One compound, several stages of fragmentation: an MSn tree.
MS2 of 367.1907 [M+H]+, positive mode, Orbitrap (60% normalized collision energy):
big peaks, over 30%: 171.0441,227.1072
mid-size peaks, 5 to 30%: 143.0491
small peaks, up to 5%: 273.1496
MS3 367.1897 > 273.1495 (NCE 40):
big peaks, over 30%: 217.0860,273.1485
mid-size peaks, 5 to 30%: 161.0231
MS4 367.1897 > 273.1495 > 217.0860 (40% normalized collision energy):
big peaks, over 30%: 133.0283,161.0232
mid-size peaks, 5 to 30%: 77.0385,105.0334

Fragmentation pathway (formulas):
C23H27O4+ -(C6H6O)-> C17H21O3+ -(C4H8)-> C13H13O3+
Q: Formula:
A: C23H26O4
Q: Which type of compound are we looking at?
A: 1-benzopyrans
Q: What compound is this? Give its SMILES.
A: CC1(C)CC(=O)C(C2C3=C(CC(C)(C)CC3=O)Oc3ccccc32)C(=O)C1
